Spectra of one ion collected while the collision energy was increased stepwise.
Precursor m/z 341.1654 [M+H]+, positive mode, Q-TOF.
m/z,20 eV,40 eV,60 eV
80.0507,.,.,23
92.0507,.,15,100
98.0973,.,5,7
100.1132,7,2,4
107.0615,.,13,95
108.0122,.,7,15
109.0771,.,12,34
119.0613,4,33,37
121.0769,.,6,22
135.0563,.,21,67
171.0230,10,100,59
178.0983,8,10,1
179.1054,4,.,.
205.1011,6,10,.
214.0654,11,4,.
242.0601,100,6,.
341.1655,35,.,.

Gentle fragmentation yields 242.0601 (C9H12N3O3S+) as the main ion, while stronger fragmentation makes 92.0507 (C6H6N+) the main ion.
Question: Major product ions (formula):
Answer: 242.0601 C9H12N3O3S+; 214.0654 C8H12N3O2S+; 178.0983 C9H12N3O+; 135.0563 C7H7N2O+; 121.0769 C7H9N2+; 119.0613 C7H7N2+; 109.0771 C6H9N2+; 108.0122 C2H6NO2S+
Question: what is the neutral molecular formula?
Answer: C15H24N4O3S
Question: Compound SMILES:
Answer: Cc1ccc(NC(=O)CN(C)S(=O)(=O)N2CCCC(C)C2)nc1
